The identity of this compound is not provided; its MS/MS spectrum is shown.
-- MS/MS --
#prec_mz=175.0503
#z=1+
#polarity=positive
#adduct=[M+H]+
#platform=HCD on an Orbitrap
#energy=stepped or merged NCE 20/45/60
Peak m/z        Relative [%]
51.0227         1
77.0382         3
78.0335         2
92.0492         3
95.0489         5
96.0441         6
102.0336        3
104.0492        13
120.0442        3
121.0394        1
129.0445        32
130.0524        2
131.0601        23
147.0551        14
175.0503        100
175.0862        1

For [M+H]+ the neutral molecule weighs 175.0503 - 1.0073 = 174.0430.
My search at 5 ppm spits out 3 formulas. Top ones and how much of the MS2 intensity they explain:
C9H6N2O2 +0.6 ppm, 100%
C6H10ClF3 +4.1 ppm, 0%
C4H9F3N2S -4.8 ppm, 0%
Alternative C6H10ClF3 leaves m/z 129.0445 unexplained; C9H6N2O2 annotates it as C8H5N2+.
C9H6N2O2 was retained as the molecular formula: +0.6 ppm, RDBE 8, best fragment agreement.
Subformula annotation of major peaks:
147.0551 C8H7N2O+, loss of carbon monoxide (CO)
131.0601 C8H7N2+, loss of carbon dioxide (CO2)
129.0445 C8H5N2+, loss of formic acid (or H2O + CO) (CH2O2)
Each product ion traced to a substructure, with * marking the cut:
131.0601 *c1cnc2cccnc2c1
129.0445 *c1cnc2cccnc2c1
So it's O=C(O)c1cnc2cccnc2c1, which fits C9H6N2O2.
